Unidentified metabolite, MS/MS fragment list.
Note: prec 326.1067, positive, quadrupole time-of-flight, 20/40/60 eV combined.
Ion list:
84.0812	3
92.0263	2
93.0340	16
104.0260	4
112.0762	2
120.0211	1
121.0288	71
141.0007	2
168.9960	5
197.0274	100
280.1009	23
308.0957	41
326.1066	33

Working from [M+H]+: M = 326.1067 - 1.0073 = 325.0994 Da.
Mass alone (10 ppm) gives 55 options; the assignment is C15H19NO5S, error +3.2 ppm, RDBE 7.
Main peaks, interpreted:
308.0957 C15H18NO4S+, loss of water (H2O)
280.1009 C14H18NO3S+, loss of formic acid (or H2O + CO) (CH2O2)
197.0274 C9H9O3S+, loss of C6H11NO2
168.9960 C7H5O3S+, loss of C8H15NO2
121.0288 C7H5O2+, loss of C8H15NO3S
104.0260 C7H4O+, loss of C8H16NO4S
93.0340 C6H5O+, loss of C9H15NO4S
Substructures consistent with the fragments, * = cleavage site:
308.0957 *C(=O)C1CCCN(C(=O)c2ccc(S(=O)(=O)CC)cc2)C1
280.1009 *C1CCCN(C(=O)c2ccc(S(=O)(=O)CC)cc2)C1
197.0274 *C(=O)c1ccc(S(=O)(=O)CC)cc1
168.9960 *C(=O)c1ccc(S(*)(=O)=O)cc1
Result: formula C15H19NO5S, SMILES CCS(=O)(=O)c1ccc(C(=O)N2CCCC(C(=O)O)C2)cc1
Any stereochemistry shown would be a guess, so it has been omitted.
